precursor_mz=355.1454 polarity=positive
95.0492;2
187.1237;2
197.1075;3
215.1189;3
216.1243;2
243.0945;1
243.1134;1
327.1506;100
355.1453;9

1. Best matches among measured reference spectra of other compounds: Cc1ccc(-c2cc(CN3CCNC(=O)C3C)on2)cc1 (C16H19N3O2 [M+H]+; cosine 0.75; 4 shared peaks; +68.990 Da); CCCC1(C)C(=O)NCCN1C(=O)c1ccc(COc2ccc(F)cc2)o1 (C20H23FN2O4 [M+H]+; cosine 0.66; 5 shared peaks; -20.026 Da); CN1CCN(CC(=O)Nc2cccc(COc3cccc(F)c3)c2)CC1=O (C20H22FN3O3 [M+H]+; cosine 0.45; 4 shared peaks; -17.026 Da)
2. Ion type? [M+H]+
3. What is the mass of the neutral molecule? 354.1380
4. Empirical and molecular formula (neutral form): C20H19FN2O3
5. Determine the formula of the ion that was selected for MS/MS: C20H20FN2O3+
6. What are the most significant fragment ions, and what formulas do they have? 327.1506 C19H20FN2O2+
7. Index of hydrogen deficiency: 12
8. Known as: 1'-[2-(2-fluorophenoxy)acetyl]-3',4'-dihydro-1'H-spiro[cyclopentane-1,2'-quinoxalin]-3'-one
9. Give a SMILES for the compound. O=C(COc1ccccc1F)N1c2ccccc2NC(=O)C12CCCC2
10. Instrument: Bruker timsTOF Pro 2
11. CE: 20 eV
12. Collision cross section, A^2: 180.2
